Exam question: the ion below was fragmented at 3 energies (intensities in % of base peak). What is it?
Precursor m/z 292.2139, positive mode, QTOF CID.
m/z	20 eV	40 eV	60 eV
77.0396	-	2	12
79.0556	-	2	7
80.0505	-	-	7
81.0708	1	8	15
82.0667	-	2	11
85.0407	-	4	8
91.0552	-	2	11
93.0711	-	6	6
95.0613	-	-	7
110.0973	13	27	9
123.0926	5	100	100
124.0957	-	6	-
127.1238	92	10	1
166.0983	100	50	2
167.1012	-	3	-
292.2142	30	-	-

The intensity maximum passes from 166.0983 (C8H12N3O+) at low energy to 123.0926 (C7H11N2+) at high energy.
- Note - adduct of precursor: [M+H]+
- Which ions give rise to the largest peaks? 166.0983 C8H12N3O+, 127.1238 C7H15N2+, 123.0926 C7H11N2+, 110.0973 C7H12N+, 91.0552 C7H7+, 82.0667 C5H8N+, 81.0708 C6H9+, 77.0396 C6H5+
- Write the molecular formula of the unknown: C15H25N5O
- Best-matching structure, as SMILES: Cc1cc(CCNC(=O)N2CC(N)C3(CCC3)C2)nn1C
- Any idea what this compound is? 8-amino-N-[2-(1,5-dimethyl-1H-pyrazol-3-yl)ethyl]-6-azaspiro[3.4]octane-6-carboxamide
